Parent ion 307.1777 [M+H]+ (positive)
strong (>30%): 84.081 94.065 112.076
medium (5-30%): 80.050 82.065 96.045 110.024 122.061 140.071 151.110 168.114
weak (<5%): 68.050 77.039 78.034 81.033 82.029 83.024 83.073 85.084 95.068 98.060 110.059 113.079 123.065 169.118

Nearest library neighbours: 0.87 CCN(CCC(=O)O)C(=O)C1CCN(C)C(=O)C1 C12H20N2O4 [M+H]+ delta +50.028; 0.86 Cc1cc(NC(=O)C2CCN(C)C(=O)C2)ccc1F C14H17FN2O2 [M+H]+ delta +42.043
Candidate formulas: C13H27N2O4P (-1.4 ppm), C15H22N4O3 (+4.0 ppm), C13H19FN8 (-4.1 ppm), C12H26N4O3S (-7.0 ppm), C15H25ClF2N2 (+9.8 ppm); 17 CHNOPSFCl formulas within 10 ppm
Molecular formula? C15H22N4O3
Ion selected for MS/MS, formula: C15H23N4O3+
What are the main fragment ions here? 168.114 C8H14N3O+, 140.071 C7H10NO2+, 122.061 C7H8NO+, 112.076 C6H10NO+, 96.045 C5H6NO+, 94.065 C6H8N+, 84.081 C5H10N+, 82.065 C5H8N+
Structure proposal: Cc1noc(C2CCN(C(=O)C3CCN(C)C(=O)C3)CC2)n1
MS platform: Bruker timsTOF Pro 2
Which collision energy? 60 eV
